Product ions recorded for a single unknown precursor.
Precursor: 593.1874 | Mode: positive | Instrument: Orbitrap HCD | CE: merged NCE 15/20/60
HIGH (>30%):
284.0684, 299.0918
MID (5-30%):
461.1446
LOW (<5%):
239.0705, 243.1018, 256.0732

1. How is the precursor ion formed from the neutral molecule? [M+H]+
2. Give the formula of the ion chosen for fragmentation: C28H33O14+
3. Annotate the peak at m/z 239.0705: C15H11O3+
4. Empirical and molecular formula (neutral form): C28H32O14
5. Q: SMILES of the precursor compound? c1oc2c(OC)c(OC3OC(COC4OCC(O)(CO)C4O)C(O)C(O)C3O)ccc2c(=O)c1-c1ccc(OC)cc1
